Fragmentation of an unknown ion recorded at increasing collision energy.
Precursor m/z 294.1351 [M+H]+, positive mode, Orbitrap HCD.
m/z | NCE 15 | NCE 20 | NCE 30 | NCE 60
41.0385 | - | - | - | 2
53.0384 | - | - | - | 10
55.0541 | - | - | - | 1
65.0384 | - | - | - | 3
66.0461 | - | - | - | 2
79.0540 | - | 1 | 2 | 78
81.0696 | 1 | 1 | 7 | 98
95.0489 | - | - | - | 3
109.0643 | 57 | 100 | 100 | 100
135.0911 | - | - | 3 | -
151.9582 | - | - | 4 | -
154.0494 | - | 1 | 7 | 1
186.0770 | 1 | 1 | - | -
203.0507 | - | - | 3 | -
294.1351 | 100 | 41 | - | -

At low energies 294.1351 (C16H16N5O+) dominates the spectrum; 109.0643 (C7H9O+) does so at high energies.
Q: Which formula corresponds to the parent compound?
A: C16H15N5O
Q: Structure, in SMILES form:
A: CC1=C(C(=O)Nc2cnn(-c3ncccc3C#N)c2)CCC1
